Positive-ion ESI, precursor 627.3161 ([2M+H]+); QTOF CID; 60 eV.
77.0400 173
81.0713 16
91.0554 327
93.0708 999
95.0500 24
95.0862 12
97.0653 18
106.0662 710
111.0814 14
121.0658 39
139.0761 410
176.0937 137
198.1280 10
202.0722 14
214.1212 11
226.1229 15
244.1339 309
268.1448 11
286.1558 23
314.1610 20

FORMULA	C16H19N5O2
FRAGMENTS	244.1339 C15H18NO2+, 139.0761 C8H11O2+, 106.0662 C7H8N+, 93.0708 C7H9+, 91.0554 C7H7+
DIAGNOSTIC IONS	91.0554 = benzyl/tropylium, 77.0400 = phenyl
GROUPS	amide; benzene ring
SMILES	O=C(Nc1ccc(Cc2nnn[nH]2)cc1)C1CC12CCOCC2
NAME	N-{4-[(1H-1,2,3,4-tetrazol-5-yl)methyl]phenyl}-6-oxaspiro[2.5]octane-1-carboxamide
